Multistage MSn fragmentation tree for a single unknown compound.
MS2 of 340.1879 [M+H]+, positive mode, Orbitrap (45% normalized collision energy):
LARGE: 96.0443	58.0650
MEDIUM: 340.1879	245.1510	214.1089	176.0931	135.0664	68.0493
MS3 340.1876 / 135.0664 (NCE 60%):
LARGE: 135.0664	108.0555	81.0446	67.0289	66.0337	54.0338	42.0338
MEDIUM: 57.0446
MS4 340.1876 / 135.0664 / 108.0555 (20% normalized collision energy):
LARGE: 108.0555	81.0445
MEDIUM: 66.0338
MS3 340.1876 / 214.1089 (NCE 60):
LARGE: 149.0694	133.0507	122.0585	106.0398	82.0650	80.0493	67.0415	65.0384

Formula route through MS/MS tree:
C17H22N7O+, minus C11H15N3O gives C6H7N4+, minus CHN gives C5H6N3+
C17H22N7O+, minus C6H10N2O gives C11H12N5+
{"formula": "C17H21N7O", "smiles": "Cc1cc(CN2CC3CN(c4ncnc5c4ncn5C)CC3C2)on1"}
